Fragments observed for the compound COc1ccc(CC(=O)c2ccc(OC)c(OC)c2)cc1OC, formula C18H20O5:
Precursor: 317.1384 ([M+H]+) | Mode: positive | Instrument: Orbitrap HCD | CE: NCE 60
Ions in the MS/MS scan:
79.0539 79
91.0538 67
94.0409 45
95.0487 57
107.0488 144
108.0565 77
109.0644 39
121.0643 35
122.0358 58
135.0437 48
136.0515 78
148.0515 43
151.0750 999
155.0699 93
165.0543 380
